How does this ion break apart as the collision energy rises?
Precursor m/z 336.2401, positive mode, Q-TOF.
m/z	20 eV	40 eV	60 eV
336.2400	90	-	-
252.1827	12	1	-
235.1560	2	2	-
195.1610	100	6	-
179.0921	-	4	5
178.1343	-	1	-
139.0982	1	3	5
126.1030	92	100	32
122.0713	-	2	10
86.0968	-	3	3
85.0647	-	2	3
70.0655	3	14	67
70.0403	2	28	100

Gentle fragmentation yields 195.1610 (C10H19N4+) as the main ion, while stronger fragmentation makes 70.0403 (C2H4N3+) the main ion.
Identify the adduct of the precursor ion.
[M+H]+
Formula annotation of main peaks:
252.1827 C12H22N5O+, 195.1610 C10H19N4+, 126.1030 C6H12N3+, 70.0655 C4H8N+, 70.0403 C2H4N3+
Composition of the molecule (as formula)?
C17H29N5O2
SMILES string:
CCC(C)C(=O)NCC(=O)N1CCCC1c1nncn1CC(C)C
Molecule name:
2-methyl-N-(2-{2-[4-(2-methylpropyl)-4H-1,2,4-triazol-3-yl]pyrrolidin-1-yl}-2-oxoethyl)butanamide
